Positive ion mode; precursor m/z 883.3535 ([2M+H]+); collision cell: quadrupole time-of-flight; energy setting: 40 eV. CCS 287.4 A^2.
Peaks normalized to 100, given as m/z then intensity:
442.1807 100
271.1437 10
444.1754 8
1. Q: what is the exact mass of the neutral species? 441.1722
2. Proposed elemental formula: C23H27N3O4S
3. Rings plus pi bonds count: 12
